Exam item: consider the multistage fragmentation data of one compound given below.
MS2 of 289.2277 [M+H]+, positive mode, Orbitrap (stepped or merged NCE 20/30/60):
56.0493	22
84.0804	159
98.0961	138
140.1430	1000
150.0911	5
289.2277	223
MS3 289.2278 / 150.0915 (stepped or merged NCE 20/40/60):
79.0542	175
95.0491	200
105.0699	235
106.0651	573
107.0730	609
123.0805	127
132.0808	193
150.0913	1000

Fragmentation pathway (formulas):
C18H29N2O+, minus C9H17N gives C9H12NO+
1. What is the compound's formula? C18H28N2O
2. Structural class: Amino acids, peptides, and analogues
3. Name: Levobupivacaine
4. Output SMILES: CCCCN1CCCCC1C(=O)Nc1c(C)cccc1C
